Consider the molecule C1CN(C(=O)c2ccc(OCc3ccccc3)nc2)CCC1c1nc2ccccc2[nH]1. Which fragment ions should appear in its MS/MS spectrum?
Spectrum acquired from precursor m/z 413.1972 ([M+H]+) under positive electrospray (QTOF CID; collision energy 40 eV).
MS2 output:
ions = [(91.0549, 100), (122.0245, 4), (212.0712, 13), (228.1134, 5), (292.1807, 8)]
